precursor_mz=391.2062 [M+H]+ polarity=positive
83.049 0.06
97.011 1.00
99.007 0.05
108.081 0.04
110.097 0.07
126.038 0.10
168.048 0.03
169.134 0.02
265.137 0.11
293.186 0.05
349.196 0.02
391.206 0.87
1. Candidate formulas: C21H30N2O3S (+3.1 ppm), C20H33Cl2FN2 (-4.0 ppm), C20H29F3O4 (-7.4 ppm), C10H28ClFN10O3 (-7.5 ppm); 80 CHNOPSFCl formulas within 10 ppm
2. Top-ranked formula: C21H30N2O3S
3. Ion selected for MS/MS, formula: C21H31N2O3S+
4. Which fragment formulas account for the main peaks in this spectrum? 265.137 C14H21N2OS+, 126.038 C6H8NS+, 97.011 C5H5S+
5. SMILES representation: CC(=O)N(Cc1ccsc1)C1CC12CCN(C(=O)CCC1CCOC1)CC2
6. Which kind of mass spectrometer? Bruker timsTOF Pro 2
7. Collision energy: 20/40/60 eV combined
8. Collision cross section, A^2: 193.5
